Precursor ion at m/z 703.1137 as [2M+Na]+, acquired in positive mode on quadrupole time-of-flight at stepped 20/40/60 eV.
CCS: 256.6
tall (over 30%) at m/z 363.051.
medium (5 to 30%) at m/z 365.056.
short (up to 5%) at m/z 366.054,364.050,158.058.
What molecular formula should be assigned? C16H12N4O3S. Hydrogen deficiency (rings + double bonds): 13. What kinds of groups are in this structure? nitro, benzene ring, indole, thiophene, pyrimidine. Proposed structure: Cc1cc2c(=O)[nH]c(Cc3c[nH]c4ccc([N+](=O)[O-])cc34)nc2s1.
